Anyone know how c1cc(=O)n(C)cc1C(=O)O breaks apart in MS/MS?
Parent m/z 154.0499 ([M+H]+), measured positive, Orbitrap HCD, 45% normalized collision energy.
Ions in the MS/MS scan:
53.0384:10 80.0492:13 96.0442:12 110.0599:45 126.0549:100 154.0500:83
